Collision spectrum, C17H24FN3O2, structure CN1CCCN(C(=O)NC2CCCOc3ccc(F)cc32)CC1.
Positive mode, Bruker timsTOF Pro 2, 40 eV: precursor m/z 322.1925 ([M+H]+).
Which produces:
mz <- c(72.081, 87.092, 109.045, 113.071, 113.108, 115.123, 137.076, 165.071)
intensity <- c(8, 10, 12, 5, 3, 100, 4, 11)
ann <- c("C4H10N+", "C4H11N2+", "C7H6F+", "C5H9N2O+", "C6H13N2+", "C6H15N2+", "C9H10F+", "C10H10FO+")
CCS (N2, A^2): 169.8
